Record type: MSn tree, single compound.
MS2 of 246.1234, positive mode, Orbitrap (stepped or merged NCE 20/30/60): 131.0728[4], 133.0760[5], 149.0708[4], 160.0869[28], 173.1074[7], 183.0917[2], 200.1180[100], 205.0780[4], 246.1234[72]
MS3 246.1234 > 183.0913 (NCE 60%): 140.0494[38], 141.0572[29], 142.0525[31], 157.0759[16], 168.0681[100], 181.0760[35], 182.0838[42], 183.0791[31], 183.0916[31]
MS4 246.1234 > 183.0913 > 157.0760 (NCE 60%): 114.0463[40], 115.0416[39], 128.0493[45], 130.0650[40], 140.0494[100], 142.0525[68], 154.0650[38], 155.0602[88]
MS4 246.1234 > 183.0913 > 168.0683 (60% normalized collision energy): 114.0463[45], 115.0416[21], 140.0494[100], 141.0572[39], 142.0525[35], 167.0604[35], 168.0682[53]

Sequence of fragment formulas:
C13H16N3O2+ -(CH5NO2)-> C12H11N2+ -(C2H2)-> C10H9N2+
C13H16N3O2+ -(CH5NO2)-> C12H11N2+ -(CH3)-> C11H8N2+
adduct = [M+H]+
formula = C13H15N3O2
smiles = Cc1cc(C)c2c(C3CC3)nn(CC(=O)O)c2n1
